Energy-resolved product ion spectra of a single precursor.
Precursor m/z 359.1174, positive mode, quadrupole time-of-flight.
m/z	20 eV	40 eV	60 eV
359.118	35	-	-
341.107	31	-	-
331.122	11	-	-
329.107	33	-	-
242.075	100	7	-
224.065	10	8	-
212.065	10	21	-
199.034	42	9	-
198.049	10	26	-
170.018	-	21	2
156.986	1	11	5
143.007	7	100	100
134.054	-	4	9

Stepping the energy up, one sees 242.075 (C12H14ClFNO+) lose its lead to 143.007 (C7H5ClF+).
Adduct: [M+H]+
Assign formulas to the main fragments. 341.107 C16H19ClFN2O3+; 331.122 C15H21ClFN2O3+; 329.107 C15H19ClFN2O3+; 242.075 C12H14ClFNO+; 224.065 C12H12ClFN+; 212.065 C11H12ClFN+; 199.034 C10H9ClFO+; 198.049 C10H10ClFN+
Formula: C16H20ClFN2O4
What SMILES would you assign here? COC(=O)CNC(=O)C(C)NC1CCOC1c1ccc(Cl)c(F)c1
